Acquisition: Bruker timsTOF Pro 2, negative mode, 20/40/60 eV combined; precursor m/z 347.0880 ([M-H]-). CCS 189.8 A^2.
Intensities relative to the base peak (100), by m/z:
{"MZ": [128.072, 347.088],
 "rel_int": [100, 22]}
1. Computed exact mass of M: 348.0944
2. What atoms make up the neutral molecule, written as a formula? C17H17FN2O3S
3. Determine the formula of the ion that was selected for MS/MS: C17H16FN2O3S-
4. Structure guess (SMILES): O=C(O)C1CCN(C(=O)Cc2csc(-c3ccc(F)cc3)n2)CC1
